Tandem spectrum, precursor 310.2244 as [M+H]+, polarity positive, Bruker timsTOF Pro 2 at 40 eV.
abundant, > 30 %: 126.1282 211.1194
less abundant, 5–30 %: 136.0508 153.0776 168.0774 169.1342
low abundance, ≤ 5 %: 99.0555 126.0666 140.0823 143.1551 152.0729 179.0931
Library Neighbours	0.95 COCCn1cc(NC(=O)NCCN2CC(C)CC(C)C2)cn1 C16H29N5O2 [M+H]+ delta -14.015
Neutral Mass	309.2165
Candidate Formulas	C15H27N5O2 (+2.1 ppm), C10H28ClN9 (+4.9 ppm), C12H31N5O2S (-8.8 ppm); 8 CHNOPSFCl formulas within 10 ppm
Formula	C15H27N5O2
Smiles	COCCn1cc(NC(=O)NCCN2CCC(C)CC2)cn1
